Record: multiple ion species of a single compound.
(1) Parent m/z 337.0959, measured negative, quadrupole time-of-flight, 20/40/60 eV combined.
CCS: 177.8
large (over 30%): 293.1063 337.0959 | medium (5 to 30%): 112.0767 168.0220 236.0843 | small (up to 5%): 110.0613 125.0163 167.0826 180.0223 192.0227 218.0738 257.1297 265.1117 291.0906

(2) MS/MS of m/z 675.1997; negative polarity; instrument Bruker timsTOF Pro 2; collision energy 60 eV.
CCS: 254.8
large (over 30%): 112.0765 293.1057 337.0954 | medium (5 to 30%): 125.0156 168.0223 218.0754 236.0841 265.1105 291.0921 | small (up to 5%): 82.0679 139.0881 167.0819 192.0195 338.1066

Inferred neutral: 338.1032 from 337.0959 as [M-H]-, 338.1035 from 675.1997 as [2M-H]-
Chemical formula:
C16H19ClN2O4
Annotate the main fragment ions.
from the [M-H]- precursor, 293.1063 C15H18ClN2O2-, 236.0843 C13H15ClNO-, 218.0738 C13H13ClN-, 168.0220 C8H7ClNO-, 112.0767 C6H10NO-
Candidate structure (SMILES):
CNC(=O)C1CCC(C(=O)O)N(C(=O)c2cccc(Cl)c2C)C1
